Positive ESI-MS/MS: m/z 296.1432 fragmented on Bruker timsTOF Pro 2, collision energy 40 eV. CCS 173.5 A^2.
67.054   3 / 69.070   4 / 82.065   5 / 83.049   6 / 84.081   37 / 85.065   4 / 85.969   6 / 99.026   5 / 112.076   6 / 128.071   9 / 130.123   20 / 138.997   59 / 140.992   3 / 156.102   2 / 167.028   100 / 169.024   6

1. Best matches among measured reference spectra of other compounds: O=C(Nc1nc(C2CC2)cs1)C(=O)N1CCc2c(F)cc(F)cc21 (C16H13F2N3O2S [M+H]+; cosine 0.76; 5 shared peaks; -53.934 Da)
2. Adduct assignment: [M+H]+
3. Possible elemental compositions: C12H15F2N7 (+0.8 ppm), C14H21N3O2S (+1.6 ppm), C11H19F6NO (-3.9 ppm), C11H23Cl2N5 (+9.7 ppm), C12H20F3N3S (+9.9 ppm); 24 CHNOPSFCl formulas within 10 ppm
4. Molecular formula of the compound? C14H21N3O2S
5. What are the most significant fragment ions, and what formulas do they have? 167.028 C7H7N2OS+; 138.997 C5H3N2OS+; 130.123 C7H16NO+; 128.071 C6H10NO2+; 112.076 C6H10NO+; 84.081 C5H10N+; 83.049 C5H7O+; 82.065 C5H8N+
6. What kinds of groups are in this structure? urea, pyrrolidine, thiazole
7. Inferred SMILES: CCOCC1CCN(C(=O)Nc2nc(C3CC3)cs2)C1
